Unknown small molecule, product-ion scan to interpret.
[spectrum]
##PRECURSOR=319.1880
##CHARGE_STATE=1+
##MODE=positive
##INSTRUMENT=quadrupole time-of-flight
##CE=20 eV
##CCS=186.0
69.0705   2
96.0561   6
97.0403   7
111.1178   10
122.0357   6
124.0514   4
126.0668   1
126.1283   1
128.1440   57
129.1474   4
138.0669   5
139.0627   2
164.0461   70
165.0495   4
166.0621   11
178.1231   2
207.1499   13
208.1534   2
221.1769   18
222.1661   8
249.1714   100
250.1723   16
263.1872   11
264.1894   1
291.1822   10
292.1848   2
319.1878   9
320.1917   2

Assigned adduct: [M+H]+. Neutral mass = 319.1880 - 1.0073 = 318.1807 Da.
Searched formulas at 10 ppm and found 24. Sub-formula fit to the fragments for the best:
C15H22N6O2 +0.9 ppm, 90%
C12H23FN6O3 -2.7 ppm, 67%
C10H23ClN10 +3.6 ppm, 80%
C15H27FN2O2S +9.4 ppm, 74%
C15H22N6O2 explains m/z 97.0403 as C4H5N2O+, a fragment for which C10H23ClN10 has no subformula.
With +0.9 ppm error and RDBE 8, C15H22N6O2 fits the fragments better than the alternatives.
MS2 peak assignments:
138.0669 C6H8N3O+, loss of C9H15N3O
128.1440 C8H18N+, loss of C7H5N5O2
124.0514 C5H6N3O+, loss of C10H17N3O
122.0357 C5H4N3O+, loss of C10H19N3O
111.1178 C8H15+, loss of C7H8N6O2
97.0403 C4H5N2O+, loss of C11H18N4O
Substructure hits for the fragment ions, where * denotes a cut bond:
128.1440 *NCCC1CCCCC1
111.1178 *CCC1CCCCC1
97.0403 *Cc1noc(C)n1
With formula C15H22N6O2, the structure that explains the spectrum is Cc1nc(Cn2cc(C(=O)NCCC3CCCCC3)nn2)no1.
